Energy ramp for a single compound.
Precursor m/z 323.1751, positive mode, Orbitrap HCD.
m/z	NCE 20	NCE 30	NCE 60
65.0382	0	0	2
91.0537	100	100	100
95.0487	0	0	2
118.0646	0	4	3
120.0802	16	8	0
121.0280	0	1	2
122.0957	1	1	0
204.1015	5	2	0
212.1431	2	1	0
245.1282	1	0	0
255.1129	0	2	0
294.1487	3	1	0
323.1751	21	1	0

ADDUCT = [M+H]+
FRAGMENTS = 120.0802 C8H10N+; 91.0537 C7H7+
FORMULA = C20H22N2O2
SMILES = Cc1cccc(C)c1NC(=O)C1CC(=O)N(Cc2ccccc2)C1
